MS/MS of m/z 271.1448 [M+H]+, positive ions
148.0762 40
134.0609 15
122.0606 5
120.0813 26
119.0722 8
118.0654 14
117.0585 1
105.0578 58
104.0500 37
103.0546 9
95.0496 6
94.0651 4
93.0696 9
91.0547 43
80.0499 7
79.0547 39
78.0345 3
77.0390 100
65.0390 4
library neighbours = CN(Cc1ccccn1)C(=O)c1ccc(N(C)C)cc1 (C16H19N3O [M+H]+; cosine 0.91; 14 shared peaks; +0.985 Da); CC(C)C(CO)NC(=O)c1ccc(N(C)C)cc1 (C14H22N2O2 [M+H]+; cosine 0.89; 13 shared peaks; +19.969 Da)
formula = C16H18N2O2
precursor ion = C16H19N2O2+
diagnostic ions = 77.0390 = phenyl
rdbe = 9
smiles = c1cc(N(C)C)ccc1C(=O)Nc1ccc(OC)cc1
instrument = Bruker timsTOF Pro 2
collision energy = 60 eV
ccs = 165.1
